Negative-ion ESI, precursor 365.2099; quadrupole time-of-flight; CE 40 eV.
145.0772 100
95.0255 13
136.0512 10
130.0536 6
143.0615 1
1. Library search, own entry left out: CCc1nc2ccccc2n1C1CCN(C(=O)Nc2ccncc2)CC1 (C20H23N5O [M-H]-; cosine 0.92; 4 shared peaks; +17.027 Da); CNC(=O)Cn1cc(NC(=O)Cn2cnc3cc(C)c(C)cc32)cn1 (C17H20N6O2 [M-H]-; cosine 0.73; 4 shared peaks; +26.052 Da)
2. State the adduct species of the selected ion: [M-H]-
3. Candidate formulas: C22H29F3O (+0.3 ppm), C20H26N6O (+1.0 ppm), C12H27FN8O4 (+8.9 ppm); 39 CHNOPSFCl formulas within 10 ppm
4. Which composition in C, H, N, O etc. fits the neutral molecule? C20H26N6O
5. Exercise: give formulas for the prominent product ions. 145.0772 C9H9N2-; 136.0512 C6H6N3O-; 130.0536 C8H6N2-
6. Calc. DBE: 11
7. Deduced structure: N1(C(=O)Nc2cn(C)nc2C)CCC(n2c(CC)nc3ccccc32)CC1
